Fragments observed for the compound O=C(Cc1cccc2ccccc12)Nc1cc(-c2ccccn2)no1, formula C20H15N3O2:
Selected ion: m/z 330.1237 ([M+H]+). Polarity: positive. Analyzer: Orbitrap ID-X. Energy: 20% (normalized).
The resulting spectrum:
+++ (> 30 %): 145.0395 [C8H5N2O+] 162.0661 [C8H8N3O+] 330.1239 [C20H16N3O2+]
++ (5–30 %): 121.0395
+ (≤ 5 %): 96.0443 119.0602 [C7H7N2+] 141.0700 [C11H9+] 163.0500 186.0913 [C12H12NO+]
